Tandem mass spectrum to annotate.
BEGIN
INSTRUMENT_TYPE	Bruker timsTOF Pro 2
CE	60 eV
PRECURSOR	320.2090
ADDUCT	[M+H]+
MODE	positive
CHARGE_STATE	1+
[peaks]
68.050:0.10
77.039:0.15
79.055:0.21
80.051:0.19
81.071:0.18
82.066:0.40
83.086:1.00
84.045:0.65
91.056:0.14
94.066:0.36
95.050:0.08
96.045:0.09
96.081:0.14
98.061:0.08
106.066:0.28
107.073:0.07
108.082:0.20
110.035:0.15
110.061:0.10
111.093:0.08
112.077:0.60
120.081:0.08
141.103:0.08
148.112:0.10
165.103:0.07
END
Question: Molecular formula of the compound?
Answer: C16H25N5O2
Question: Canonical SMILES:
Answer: O=C(N)CC1CCN(C(=O)c2nnn(CC3CCCC3)c2C)C1
Question: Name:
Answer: 2-{1-[1-(cyclopentylmethyl)-5-methyl-1H-1,2,3-triazole-4-carbonyl]pyrrolidin-3-yl}acetamide
